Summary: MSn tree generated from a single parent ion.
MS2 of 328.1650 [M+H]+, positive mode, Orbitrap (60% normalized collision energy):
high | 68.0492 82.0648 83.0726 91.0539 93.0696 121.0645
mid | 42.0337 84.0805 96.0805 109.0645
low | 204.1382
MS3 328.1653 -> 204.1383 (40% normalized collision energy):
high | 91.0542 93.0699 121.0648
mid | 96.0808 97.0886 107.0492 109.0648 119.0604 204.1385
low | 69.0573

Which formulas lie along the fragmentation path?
C18H22N3O3+ -(C5H4N2O2)-> C13H18NO+
{"formula": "C18H21N3O3", "smiles": "Cc1ccccc1OCC(=O)N1CCC(Oc2cccnn2)CC1"}
